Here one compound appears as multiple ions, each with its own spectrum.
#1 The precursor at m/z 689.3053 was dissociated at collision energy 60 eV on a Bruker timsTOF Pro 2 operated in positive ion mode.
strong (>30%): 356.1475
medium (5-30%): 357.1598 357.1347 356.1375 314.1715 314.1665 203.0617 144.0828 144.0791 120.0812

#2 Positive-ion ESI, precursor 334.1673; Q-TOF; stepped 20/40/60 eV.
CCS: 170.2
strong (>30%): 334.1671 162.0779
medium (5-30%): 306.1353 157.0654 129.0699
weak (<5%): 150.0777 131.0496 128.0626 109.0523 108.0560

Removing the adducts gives 333.1580 from 689.3053 as [2M+Na]+; 333.1600 from 334.1673 as [M+H]+.
- Chemical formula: C19H19N5O
- Determine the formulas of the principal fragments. from the [2M+Na]+ precursor, 356.1475 C19H19N5NaO+; 144.0828 C10H10N+
- Identity: 1'-{5-methyl-[1,2,4]triazolo[1,5-a]pyrimidin-7-yl}spiro[chromene-2,3'-piperidine]
- Suggested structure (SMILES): Cc1cc(N2CCCC3(C=Cc4ccccc4O3)C2)n2ncnc2n1
